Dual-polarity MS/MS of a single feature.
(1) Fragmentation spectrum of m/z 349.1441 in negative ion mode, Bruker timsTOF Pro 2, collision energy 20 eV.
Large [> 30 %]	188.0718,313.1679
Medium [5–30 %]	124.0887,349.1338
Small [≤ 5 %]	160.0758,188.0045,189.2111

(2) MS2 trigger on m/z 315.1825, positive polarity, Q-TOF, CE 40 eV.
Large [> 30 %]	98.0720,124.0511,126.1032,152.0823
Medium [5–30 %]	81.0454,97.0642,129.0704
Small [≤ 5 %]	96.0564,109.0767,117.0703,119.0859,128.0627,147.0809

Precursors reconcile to 314.1747 from 349.1441 as [M+Cl]-, 314.1752 from 315.1825 as [M+H]+.
1. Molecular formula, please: C17H22N4O2
2. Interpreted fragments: from the [M+H]+ precursor, 152.0823 C7H10N3O+; 129.0704 C10H9+; 126.1032 C6H12N3+; 124.0511 C5H6N3O+; 98.0720 C4H8N3+
3. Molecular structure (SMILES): C1(NC(=O)Nc2c(C)cnn2CC)c2ccccc2CCC1O
